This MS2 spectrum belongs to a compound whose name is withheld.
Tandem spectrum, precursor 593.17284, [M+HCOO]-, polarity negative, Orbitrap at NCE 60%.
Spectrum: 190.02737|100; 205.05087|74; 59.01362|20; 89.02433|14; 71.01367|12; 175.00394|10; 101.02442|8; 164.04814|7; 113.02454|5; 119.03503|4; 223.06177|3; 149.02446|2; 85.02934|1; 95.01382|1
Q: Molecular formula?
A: C23H32O15
Q: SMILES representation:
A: COc1cc(C=CC(=O)OC2C(O)C(CO)OC2(CO)OC2OC(CO)C(O)C(O)C2O)cc(OC)c1O
Q: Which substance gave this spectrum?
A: Sibiricose A6
Q: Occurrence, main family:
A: Polygalaceae
